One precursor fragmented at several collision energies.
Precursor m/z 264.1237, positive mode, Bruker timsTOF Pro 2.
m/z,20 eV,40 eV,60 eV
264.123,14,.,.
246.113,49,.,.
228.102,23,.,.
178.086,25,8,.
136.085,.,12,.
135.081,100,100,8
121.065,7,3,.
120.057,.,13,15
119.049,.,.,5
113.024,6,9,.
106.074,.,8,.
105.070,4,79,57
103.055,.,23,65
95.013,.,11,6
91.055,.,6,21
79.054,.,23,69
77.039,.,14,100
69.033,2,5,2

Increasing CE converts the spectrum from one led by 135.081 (C9H11O+) to one led by 77.039 (C6H5+).
Adduct	[M+H]+
Formula	C14H17NO4
Smiles	C1CC1(C(=O)O)C(=O)NCCc1ccccc1OC
